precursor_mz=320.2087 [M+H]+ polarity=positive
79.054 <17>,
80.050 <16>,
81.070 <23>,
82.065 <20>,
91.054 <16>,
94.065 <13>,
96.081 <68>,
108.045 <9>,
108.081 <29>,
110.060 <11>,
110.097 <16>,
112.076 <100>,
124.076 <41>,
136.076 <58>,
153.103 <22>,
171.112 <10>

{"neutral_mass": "319.2008", "formula": "C16H25N5O2", "fragments": "153.103 C8H13N2O+; 136.076 C8H10NO+; 124.076 C7H10NO+; 112.076 C6H10NO+; 108.081 C7H10N+; 96.081 C6H10N+; 82.065 C5H8N+; 81.070 C6H9+", "groups": "amide; alcohol; tertiary amine; piperidine", "smiles": "NC(=O)CC1(O)CCCN(Cc2nnc(C3CC3)n2C2CC2)C1", "instrument": "Bruker timsTOF Pro 2", "collision_energy": "60 eV", "ccs": "176.7"}
